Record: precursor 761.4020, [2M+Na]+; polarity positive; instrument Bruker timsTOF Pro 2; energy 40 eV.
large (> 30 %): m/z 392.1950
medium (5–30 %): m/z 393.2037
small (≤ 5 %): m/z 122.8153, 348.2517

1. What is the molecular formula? C21H27N3O3
2. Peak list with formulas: 392.1950 C21H27N3NaO3+
